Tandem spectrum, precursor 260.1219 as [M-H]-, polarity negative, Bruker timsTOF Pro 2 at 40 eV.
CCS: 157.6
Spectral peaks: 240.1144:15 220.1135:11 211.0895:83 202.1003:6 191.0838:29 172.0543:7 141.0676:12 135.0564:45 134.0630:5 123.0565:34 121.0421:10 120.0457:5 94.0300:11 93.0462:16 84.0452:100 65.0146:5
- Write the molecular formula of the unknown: C11H17F2N3O2
- Groups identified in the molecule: amide, lactam, secondary amine, piperidine
- Name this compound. N-(4,4-difluoropiperidin-3-yl)-2-(2-oxopyrrolidin-1-yl)acetamide
- Translate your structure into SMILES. O=C(CN1CCCC1=O)NC1CNCCC1(F)F
